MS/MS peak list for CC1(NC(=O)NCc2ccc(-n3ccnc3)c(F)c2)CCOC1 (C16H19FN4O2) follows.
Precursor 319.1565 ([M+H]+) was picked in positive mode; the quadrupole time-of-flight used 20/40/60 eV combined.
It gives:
above 30% of base peak | 176.075 [C10H9FN2+],218.073 [C11H9FN3O+],319.157 [C16H20FN4O2+]
5-30% | 148.056,192.094 [C10H11FN3+]
below 5% | 156.069 [C10H8N2+],162.060 [C9H7FN2+],163.067 [C9H8FN2+],175.067 [C10H8FN2+]
